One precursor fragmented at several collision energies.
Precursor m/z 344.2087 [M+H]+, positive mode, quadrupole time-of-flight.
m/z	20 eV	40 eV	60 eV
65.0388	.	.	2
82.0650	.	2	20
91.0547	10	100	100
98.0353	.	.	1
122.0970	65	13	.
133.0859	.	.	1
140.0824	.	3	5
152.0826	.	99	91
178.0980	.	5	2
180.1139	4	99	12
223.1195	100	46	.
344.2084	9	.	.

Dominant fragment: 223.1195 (C10H15N4O2+) at low energy, 91.0547 (C7H7+) at high energy.
Question: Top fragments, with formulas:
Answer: 223.1195 C10H15N4O2+, 180.1139 C9H14N3O+, 152.0826 C7H10N3O+, 122.0970 C8H12N+, 91.0547 C7H7+
Question: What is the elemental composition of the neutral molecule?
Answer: C18H25N5O2
Question: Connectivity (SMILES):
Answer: CN(Cc1ccccc1)C(=O)NCCCn1nc2n(c1=O)CCCC2
